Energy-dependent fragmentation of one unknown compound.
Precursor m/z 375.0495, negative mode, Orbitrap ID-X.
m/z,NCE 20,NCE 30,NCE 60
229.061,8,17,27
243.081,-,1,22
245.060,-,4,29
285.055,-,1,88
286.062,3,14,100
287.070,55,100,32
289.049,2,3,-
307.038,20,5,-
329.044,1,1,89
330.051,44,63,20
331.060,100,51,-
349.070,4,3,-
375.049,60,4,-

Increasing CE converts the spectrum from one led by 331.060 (C20H11O5-) to one led by 286.062 (C19H10O3-).
ADDUCT	[M-H]-
FORMULA	C21H12O7
SMILES	O=C(O)c1ccc2c(c1)C(=O)OC21c2ccc(O)cc2Oc2cc(O)ccc21
NAME	5-Carboxyfluorescein
